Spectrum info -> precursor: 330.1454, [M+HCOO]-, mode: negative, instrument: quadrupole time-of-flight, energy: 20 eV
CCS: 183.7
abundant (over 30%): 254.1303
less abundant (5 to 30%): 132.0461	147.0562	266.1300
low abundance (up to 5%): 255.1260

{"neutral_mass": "285.1477", "precursor_ion": "C17H20N3O4-", "fragments": "266.1300 C16H16N3O-; 254.1303 C15H16N3O-; 147.0562 C8H7N2O-; 132.0461 C8H6NO-", "formula": "C16H19N3O2", "rdbe": "9", "groups": "alcohol, urea, benzene ring, pyridine", "smiles": "Cc1ccc(CNC(=O)NC(CO)c2ccccc2)cn1"}
